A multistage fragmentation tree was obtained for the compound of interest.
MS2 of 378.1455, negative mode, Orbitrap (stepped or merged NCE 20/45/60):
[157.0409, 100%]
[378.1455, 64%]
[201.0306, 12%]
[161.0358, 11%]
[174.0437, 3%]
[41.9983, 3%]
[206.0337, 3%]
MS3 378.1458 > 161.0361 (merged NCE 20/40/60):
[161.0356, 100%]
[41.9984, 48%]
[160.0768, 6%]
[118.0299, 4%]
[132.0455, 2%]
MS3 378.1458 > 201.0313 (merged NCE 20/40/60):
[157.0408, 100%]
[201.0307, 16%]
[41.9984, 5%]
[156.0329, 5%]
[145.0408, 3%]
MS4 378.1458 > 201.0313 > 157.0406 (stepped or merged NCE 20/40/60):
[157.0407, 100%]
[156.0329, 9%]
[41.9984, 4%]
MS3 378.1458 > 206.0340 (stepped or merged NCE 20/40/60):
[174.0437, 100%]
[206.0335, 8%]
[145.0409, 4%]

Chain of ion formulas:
C21H20N3O4- -(C13H15NO2)-> C8H5N2O2-
C21H20N3O4- -(C11H15NO)-> C10H5N2O3- -(CO2)-> C9H5N2O-
{"adduct": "[M-H]-", "formula": "C21H21N3O4", "smiles": "COc1ccc(C2CCCN2C(=O)Cn2c(=O)[nH]c3ccccc3c2=O)cc1"}
